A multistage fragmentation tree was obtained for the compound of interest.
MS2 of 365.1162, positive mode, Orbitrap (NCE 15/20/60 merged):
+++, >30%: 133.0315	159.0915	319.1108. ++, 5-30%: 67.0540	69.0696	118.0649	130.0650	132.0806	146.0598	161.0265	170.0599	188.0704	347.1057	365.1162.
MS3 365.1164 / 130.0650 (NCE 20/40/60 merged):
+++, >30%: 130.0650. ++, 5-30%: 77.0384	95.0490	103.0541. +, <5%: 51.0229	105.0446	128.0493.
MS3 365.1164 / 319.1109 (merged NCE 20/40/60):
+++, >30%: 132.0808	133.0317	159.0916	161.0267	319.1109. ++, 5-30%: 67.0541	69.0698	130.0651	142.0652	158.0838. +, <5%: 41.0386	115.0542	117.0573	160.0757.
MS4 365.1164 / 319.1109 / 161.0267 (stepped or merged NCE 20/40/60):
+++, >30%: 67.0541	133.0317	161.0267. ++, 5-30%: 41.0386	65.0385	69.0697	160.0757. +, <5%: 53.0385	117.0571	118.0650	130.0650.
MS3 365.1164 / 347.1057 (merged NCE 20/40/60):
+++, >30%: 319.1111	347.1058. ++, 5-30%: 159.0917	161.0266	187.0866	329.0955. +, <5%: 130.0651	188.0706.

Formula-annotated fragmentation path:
C17H21N2O5S+, minus C8H13NO5S gives C9H8N+
C17H21N2O5S+, minus CH2O2 gives C16H19N2O3S+, minus C10H10N2 gives C6H9O3S+
C17H21N2O5S+, minus H2O gives C17H19N2O4S+
{"adduct": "[M+H]+", "formula": "C17H20N2O5S", "smiles": "O=C(CC1CCS(=O)(=O)C1)NC(Cc1c[nH]c2ccccc12)C(=O)O"}
